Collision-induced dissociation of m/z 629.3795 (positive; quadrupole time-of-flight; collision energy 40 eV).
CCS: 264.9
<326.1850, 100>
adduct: [2M+Na]+
neutral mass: 303.1947
formula: C17H25N3O2
fragments: 326.1850 C17H25N3NaO2+
